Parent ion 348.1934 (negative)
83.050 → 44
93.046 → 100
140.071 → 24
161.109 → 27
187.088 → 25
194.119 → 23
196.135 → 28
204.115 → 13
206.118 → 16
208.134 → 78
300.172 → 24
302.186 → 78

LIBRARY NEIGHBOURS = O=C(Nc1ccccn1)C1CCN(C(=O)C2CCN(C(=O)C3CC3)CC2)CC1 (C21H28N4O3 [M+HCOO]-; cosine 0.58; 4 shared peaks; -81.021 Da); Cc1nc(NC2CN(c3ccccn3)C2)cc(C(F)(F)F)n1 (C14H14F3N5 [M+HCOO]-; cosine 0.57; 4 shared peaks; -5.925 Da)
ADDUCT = [M+HCOO]-
FORMULA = C17H25N3O2
FRAGMENTS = 302.186 C17H24N3O2-, 208.134 C12H18NO2-, 196.135 C11H18NO2-, 187.088 C11H11N2O-, 161.109 C10H13N2-, 140.071 C7H10NO2-, 93.046 C5H5N2-, 83.050 C5H7O-
SMILES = CC1CN(c2ccccn2)CC1C(=O)NCC1(CO)CCC1
INSTRUMENT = Bruker timsTOF Pro 2
COLLISION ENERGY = 40 eV
CCS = 189.3
